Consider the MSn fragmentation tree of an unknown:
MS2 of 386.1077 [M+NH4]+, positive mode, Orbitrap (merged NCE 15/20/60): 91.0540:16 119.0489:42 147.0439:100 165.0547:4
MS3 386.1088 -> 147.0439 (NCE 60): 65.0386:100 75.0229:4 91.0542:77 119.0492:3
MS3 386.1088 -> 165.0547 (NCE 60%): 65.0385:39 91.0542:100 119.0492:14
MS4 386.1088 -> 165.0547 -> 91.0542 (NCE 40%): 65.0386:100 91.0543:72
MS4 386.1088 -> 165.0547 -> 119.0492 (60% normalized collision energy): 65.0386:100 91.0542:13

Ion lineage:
C16H20NO10+ -(C7H13NO8)-> C9H7O2+
C16H20NO10+ -(C7H11NO7)-> C9H9O3+ -(C2H2O3)-> C7H7+
C16H20NO10+ -(C7H11NO7)-> C9H9O3+ -(CH2O2)-> C8H7O+
Determine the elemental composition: C16H16O10
Name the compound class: Hydroxycinnamic acids and derivatives
Translate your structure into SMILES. COC(=O)C(O)(CC(=O)O)C(OC(=O)C=Cc1ccc(O)cc1)C(=O)O
